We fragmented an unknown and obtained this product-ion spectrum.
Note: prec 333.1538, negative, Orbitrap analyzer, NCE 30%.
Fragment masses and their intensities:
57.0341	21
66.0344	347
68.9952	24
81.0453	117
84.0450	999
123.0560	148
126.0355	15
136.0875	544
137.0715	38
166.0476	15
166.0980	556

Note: [M-H]- assumed; M = 333.1538 + 1.0073 = 334.1611 Da.
formula_candidates=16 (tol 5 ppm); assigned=C14H21F3N4O2; error=-1.7 ppm; rdbe=5
Interpretation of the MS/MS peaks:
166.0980 C8H12N3O-, loss of C6H8F3NO
136.0875 C7H10N3-, loss of C7H10F3NO2
123.0560 C6H7N2O-, loss of C8H13F3N2O
84.0450 C4H6NO-, loss of C10H14F3N3O
66.0344 C4H4N-, loss of C10H16F3N3O2
Name: 2-(1-methyl-1H-pyrazol-5-yl)-N-[(2S)-1,1,1-trifluoro-3-methylbutan-2-yl]morpholine-4-carboxamide; Formula: C14H21F3N4O2; SMILES: CC(C)C(NC(=O)N1CCOC(c2ccnn2C)C1)C(F)(F)F
